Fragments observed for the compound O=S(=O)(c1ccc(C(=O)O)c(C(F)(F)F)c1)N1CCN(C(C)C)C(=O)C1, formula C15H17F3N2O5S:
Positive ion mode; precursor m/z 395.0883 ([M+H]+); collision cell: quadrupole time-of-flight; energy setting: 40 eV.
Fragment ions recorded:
strong (>30%): 252.9771 296.0201 [C10H9F3NO4S+] 325.0465 [C11H12F3N2O4S+] 335.0305 [C12H10F3N2O4S+]
medium (5-30%): 99.0558 [C4H7N2O+] 151.0193 [C8H4FO2+] 169.0104 173.0212 [C8H4F3O+] 189.0155 [C8H4F3O2+] 217.0218 271.0684
